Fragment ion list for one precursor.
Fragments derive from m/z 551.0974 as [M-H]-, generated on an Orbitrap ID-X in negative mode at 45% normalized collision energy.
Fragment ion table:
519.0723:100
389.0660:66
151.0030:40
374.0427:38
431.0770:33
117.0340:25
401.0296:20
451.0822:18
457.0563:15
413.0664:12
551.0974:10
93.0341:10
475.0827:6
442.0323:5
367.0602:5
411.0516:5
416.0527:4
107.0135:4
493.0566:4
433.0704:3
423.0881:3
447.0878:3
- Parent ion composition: C31H19O10-
- Assignment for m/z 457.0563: C25H13O9-
- Substructure-indicative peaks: 151.0030 = flavonoid A-ring RDA ion (1,3A-)
- Based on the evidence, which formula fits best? C31H20O10
- Total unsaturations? 22
- Structural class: Flavonoids
- Moieties: phenol, methoxy, benzene ring
- Structure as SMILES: COc1ccc(-c2cc(=O)c3c(O)cc(O)cc3o2)cc1-c1c(O)cc(O)c2c(=O)cc(-c3ccc(O)cc3)oc12
- Identify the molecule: Bilobetin
